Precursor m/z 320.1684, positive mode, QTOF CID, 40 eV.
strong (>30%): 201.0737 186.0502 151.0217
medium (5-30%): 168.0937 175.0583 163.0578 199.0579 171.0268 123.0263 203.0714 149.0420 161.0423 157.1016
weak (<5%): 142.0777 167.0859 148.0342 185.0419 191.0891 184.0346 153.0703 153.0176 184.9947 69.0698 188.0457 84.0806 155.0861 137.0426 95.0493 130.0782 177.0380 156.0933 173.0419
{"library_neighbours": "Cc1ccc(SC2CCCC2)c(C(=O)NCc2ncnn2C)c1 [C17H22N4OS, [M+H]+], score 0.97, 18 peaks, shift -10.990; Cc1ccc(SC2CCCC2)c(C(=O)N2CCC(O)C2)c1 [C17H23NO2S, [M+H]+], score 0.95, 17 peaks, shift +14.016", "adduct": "[M+H]+", "formula": "C18H25NO2S", "fragments": "201.0737 C13H13S+; 199.0579 C13H11S+; 186.0502 C12H10S+; 175.0583 C11H11S+; 171.0268 C11H7S+; 163.0578 C10H11S+; 151.0217 C8H7OS+; 123.0263 C7H7S+", "smiles": "Cc1ccc(SC2CCCC2)c(C(=O)N2CCC(O)CC2)c1"}
